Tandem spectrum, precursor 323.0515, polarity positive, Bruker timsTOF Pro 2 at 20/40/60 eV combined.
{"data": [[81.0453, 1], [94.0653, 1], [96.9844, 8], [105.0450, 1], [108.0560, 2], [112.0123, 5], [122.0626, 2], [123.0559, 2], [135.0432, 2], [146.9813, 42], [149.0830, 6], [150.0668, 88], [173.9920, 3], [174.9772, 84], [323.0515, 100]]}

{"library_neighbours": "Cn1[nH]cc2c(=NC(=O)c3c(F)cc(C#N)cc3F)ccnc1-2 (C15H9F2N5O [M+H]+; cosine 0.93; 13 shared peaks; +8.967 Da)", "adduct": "[M+H]+", "formula": "C14H9ClF2N4O", "fragments": "174.9772 C7H2ClF2O+; 146.9813 C6H2ClF2+; 112.0123 C6H2F2+", "smiles": "Cn1[nH]cc2c(=NC(=O)c3cc(F)c(Cl)cc3F)ccnc1-2"}
